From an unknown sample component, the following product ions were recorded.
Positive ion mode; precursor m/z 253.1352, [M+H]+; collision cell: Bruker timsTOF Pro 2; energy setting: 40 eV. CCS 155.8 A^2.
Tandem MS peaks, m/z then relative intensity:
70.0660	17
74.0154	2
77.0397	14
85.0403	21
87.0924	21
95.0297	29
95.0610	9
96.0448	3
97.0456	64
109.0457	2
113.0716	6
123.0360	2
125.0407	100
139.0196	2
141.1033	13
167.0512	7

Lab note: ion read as [M+H]+, so M = 253.1352 - 1.0073 = 252.1279 Da.
12 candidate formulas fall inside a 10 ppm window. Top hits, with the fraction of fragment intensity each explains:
C6H17FN8S -0.7 ppm, 40%
C13H17FN2O2 +2.1 ppm, 100%
C8H18ClFN6 +5.4 ppm, 47%
C6H14F2N8O +8.2 ppm, 81%
Anyone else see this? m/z 141.1033 fits C7H13N2O+ from C13H17FN2O2 but nothing from C6H14F2N8O.
In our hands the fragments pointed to C13H17FN2O2: +2.1 ppm, RDBE 6.
My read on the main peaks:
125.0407 C7H6FO+, loss of C6H12N2O
97.0456 C6H6F+, loss of C7H12N2O2
95.0297 C6H4F+, loss of C7H14N2O2
87.0924 C4H11N2+, loss of C9H7FO2
85.0403 C3H5N2O+, loss of C10H13FO
Best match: O(CCC(=O)N1CCC(N)C1)c1ccccc1F [C13H17FN2O2]
